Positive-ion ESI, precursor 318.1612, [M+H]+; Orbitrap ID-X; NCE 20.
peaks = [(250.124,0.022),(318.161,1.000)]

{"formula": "C17H20FN3O2", "smiles": "Cn1c(N2CCC(c3cccc(F)c3)CC2)cc(=O)n(C)c1=O"}
